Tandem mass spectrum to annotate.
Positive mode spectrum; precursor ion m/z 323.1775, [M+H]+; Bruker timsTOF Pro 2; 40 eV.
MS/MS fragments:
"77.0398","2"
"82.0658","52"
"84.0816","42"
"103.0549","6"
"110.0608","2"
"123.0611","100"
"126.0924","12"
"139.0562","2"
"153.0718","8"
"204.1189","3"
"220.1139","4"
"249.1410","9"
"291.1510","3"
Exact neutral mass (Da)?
322.1693
Which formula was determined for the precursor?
C17H24FN2O3+
Top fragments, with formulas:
291.1510 C16H20FN2O2+, 249.1410 C14H18FN2O+, 220.1139 C13H15FNO+, 153.0718 C9H10FO+, 126.0924 C7H12NO+, 123.0611 C8H8F+, 84.0816 C5H10N+, 82.0658 C5H8N+
What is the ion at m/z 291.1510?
C16H20FN2O2+
Losses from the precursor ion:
CH4O (methanol) to 291.1510
Which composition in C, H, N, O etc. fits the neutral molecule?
C17H23FN2O3
Total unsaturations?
7
Moieties:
amide; methoxy; benzene ring; pyrrolidine; aryl fluoride
Can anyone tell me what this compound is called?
1-acetyl-N-{[4-fluoro-3-(methoxymethyl)phenyl]methyl}-3-methylpyrrolidine-3-carboxamide
Enter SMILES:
COCc1cc(CNC(=O)C2(C)CCN(C(C)=O)C2)ccc1F
